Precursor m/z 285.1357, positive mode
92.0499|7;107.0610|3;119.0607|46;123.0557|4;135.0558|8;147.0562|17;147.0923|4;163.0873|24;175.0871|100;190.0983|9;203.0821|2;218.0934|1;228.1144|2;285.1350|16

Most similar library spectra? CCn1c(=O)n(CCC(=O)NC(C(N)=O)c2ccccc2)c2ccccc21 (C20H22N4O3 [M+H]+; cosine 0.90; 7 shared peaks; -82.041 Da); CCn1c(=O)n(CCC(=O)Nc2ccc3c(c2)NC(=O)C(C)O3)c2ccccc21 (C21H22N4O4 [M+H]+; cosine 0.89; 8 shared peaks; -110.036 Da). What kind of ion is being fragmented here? [M+H]+. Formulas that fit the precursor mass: C14H21ClN2O2 (-2.6 ppm), C15H16N4O2 (+3.9 ppm), C12H20ClF3N2 (+6.0 ppm), C12H20N4O2S (-8.0 ppm); 27 CHNOPSFCl formulas within 10 ppm. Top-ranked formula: C15H16N4O2. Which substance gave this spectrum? 1-[(3-cyclopropyl-1,2,4-oxadiazol-5-yl)methyl]-3-ethyl-2,3-dihydro-1H-1,3-benzodiazol-2-one. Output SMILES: CCn1c(=O)n(Cc2nc(C3CC3)no2)c2ccccc21. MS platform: Bruker timsTOF Pro 2. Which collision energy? 20/40/60 eV combined.
